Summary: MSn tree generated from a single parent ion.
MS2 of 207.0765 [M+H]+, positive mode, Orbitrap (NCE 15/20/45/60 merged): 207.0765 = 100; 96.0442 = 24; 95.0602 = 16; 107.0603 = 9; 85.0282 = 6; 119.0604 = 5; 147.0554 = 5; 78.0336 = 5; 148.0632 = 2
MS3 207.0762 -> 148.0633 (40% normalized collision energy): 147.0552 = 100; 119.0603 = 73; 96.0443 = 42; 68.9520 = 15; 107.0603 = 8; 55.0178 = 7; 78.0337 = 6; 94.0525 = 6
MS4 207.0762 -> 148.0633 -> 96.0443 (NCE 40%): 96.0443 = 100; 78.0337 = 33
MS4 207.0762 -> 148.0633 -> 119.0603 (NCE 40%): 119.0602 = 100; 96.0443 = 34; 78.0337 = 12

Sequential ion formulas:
C10H11N2O3+ -(C2H3O2)-> C8H8N2O+ -(C3H2N)-> C5H6NO+
C10H11N2O3+ -(C2H3O2)-> C8H8N2O+ -(CHO)-> C7H7N2+
Formula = C10H10N2O3
Smiles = CC1(C(=O)O)CC(=O)N=C2C=CC=CN21
